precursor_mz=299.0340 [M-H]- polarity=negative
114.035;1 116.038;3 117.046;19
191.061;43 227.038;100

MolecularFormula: C14H9ClN4O2. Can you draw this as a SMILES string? O=C(O)c1nnn(-c2ccc(Cl)cc2)c1-c1ccncc1. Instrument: Orbitrap ID-X, MSn scans merged into one pseudo-MS2. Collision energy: merged NCE 20/30/40/60.
